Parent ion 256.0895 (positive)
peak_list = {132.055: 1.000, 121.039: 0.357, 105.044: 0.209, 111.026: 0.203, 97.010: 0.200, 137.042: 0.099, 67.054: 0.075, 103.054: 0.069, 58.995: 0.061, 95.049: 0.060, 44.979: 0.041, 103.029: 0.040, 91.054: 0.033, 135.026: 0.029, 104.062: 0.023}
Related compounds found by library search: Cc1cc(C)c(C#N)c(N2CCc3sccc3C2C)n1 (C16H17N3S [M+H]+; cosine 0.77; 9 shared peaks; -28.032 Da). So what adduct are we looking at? [M+H]+. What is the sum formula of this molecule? C14H13N3S. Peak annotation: 137.042 C8H9S+; 132.055 C7H6N3+; 111.026 C6H7S+; 105.044 C6H5N2+; 97.010 C5H5S+. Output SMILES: CC1c2ccsc2CCN1c1ccc(C#N)cn1. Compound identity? 6-{4-methyl-4H,5H,6H,7H-thieno[3,2-c]pyridin-5-yl}pyridine-3-carbonitrile. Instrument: Orbitrap ID-X. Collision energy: 60% (normalized).
